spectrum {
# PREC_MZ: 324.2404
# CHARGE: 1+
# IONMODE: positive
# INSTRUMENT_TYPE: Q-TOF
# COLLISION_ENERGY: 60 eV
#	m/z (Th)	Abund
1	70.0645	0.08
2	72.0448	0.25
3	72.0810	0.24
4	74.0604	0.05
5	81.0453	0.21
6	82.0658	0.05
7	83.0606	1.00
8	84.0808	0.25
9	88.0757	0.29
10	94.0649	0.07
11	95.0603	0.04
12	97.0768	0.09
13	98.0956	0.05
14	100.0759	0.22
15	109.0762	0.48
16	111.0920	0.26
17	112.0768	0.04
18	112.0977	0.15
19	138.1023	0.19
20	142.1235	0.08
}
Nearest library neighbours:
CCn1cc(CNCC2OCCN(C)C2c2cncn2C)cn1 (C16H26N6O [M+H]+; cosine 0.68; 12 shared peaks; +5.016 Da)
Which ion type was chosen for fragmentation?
[M+H]+
Anyone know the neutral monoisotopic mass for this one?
323.2321
Predicted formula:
C16H29N5O2
For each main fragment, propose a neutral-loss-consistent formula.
111.0920 C6H11N2+; 109.0762 C6H9N2+; 100.0759 C5H10NO+; 88.0757 C4H10NO+; 84.0808 C5H10N+; 83.0606 C4H7N2+; 72.0810 C4H10N+; 72.0448 C3H6NO+
Resolved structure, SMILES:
Cc1cnn(CCNCC(=O)NCC(C)(C)N2CCOCC2)c1
